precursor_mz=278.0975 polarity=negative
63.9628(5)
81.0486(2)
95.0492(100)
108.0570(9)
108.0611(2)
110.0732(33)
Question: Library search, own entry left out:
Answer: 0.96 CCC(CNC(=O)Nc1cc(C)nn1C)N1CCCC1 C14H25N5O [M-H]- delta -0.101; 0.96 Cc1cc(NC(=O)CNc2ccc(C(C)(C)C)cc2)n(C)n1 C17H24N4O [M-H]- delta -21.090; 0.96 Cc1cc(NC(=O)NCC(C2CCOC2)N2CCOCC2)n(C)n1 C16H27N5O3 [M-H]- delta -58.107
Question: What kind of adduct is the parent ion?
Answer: [M-H]-
Question: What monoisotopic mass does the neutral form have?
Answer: 279.1041
Question: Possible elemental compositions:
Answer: C13H17N3O2S (+2.3 ppm), C10H15F6NO (-3.6 ppm), C11H22NO3PS (-3.7 ppm), C11H19FNO4P (+4.3 ppm), C10H15F2N3O4 (+6.1 ppm); 24 CHNOPSFCl formulas within 10 ppm
Question: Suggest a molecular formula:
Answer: C13H17N3O2S
Question: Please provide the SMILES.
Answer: Cc1cc(NS(=O)(=O)CCc2ccccc2)n(C)n1
Question: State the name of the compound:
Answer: N-(1,3-dimethyl-1H-pyrazol-5-yl)-2-phenylethane-1-sulfonamide
Question: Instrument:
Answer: Bruker timsTOF Pro 2
Question: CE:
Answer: 60 eV
Question: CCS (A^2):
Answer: 167.2
